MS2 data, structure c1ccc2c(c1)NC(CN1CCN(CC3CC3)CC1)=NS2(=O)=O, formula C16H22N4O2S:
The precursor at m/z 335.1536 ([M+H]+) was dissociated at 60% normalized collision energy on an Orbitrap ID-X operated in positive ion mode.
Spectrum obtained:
{44.049, 7%}; {55.054, 30%}; {56.049, 27%}; {70.065, 72%}; {82.065, 6%}; {84.068, 6%}; {97.076, 9%}; {98.084, 8%}; {99.091, 100%}; {110.096, 21%}; {124.099, 7%}; {153.139, 28%}
